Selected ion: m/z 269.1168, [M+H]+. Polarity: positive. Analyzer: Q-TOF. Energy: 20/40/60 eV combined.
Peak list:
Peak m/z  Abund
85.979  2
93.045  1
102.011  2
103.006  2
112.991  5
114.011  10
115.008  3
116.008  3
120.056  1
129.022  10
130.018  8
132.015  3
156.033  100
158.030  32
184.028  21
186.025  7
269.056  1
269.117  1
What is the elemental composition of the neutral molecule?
C12H17ClN4O
Structure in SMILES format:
CC(Nc1ncc(Cl)cn1)C(=O)NC1CCCC1
